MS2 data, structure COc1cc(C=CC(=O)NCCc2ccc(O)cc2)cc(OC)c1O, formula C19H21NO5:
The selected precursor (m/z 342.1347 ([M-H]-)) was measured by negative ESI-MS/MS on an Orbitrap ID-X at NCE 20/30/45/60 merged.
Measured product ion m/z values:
93.034=10 [C6H5O-] 119.050=4 [C8H7O-] 121.029=8 [C7H5O2-] 150.032=4 163.040=35 [C9H7O3-] 164.035=9 178.063=23 [C10H10O3-] 192.030=6 193.038=9 205.038=5 [C10H7NO4-] 206.045=5 [C10H8NO4-] 208.061=27 [C10H10NO4-] 220.061=5 [C11H10NO4-] 312.088=10 [C17H14NO5-] 327.111=52 [C18H17NO5-] 342.134=100 [C19H20NO5-]
